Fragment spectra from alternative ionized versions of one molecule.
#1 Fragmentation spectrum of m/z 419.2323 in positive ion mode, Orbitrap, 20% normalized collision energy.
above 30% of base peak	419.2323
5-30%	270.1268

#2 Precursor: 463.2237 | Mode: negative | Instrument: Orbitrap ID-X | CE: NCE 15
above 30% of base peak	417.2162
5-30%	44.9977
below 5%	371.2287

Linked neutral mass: 418.2250 from 419.2323 as [M+H]+; 418.2255 from 463.2237 as [M+HCOO]-
1. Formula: C18H34N4O5S
2. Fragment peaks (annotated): from the [M+H]+ precursor, 270.1268 C12H20N3O2S+
3. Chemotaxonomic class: Organoheterocyclic compounds / Biotin and derivatives
4. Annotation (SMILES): NCCOCCOCCOCCNC(=O)CCCCC1SCC2NC(=O)NC21
5. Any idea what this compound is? Biotin-PEG3-Amine
